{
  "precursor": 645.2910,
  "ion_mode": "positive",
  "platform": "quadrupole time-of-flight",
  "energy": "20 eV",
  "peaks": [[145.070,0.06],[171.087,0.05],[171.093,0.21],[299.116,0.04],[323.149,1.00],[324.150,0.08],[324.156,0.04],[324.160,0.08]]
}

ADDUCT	[2M+H]+
NEUTRAL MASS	322.1430
FORMULA	C18H18N4O2
FRAGMENTS	323.149 C18H19N4O2+
GROUPS	amide; benzene ring; pyrazole
SMILES	CC(NC(=O)c1cc(C2CC2)on1)c1ccc(-n2cccn2)cc1
NAME	5-cyclopropyl-N-{1-[4-(1H-pyrazol-1-yl)phenyl]ethyl}-1,2-oxazole-3-carboxamide
